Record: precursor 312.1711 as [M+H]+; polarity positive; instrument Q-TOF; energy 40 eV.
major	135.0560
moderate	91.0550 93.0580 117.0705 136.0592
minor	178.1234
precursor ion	C18H22N3O2+
diagnostic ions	91.0550 = benzyl/tropylium
formula	C18H21N3O2
groups	urea, benzene ring, pyridine, morpholine
name	2-benzyl-N-[(pyridin-3-yl)methyl]morpholine-4-carboxamide
smiles	O=C(NCc1cccnc1)N1CCOC(Cc2ccccc2)C1
